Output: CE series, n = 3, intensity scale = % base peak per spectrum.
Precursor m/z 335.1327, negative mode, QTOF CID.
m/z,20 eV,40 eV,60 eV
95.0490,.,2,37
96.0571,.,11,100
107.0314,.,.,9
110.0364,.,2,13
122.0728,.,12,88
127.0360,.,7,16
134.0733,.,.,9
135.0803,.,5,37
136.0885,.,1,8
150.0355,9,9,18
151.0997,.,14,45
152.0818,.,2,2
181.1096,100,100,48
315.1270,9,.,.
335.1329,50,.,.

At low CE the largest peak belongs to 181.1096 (C8H13N4O-); by high CE, 96.0571 (C4H6N3-) is largest.
Adduct: [M-H]-
Fragments: 181.1096 C8H13N4O-; 127.0360 C7H5F2-; 122.0728 C6H8N3-; 110.0364 C4H4N3O-; 96.0571 C4H6N3-; 95.0490 C6H7O-
Formula: C16H18F2N4O2
Smiles: Cc1nnc(C2OCCC2CNC(=O)Cc2ccc(F)cc2F)[nH]1
Name: 2-(2,4-difluorophenyl)-N-{[(2S,3S)-2-(5-methyl-4H-1,2,4-triazol-3-yl)oxolan-3-yl]methyl}acetamide
